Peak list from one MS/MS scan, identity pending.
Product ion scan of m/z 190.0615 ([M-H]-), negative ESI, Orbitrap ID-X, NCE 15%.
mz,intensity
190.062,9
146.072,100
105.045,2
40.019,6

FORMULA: C9H9N3O2
SMILES: c1cn(C)cc1-c1cc(C(=O)O)[nH]n1
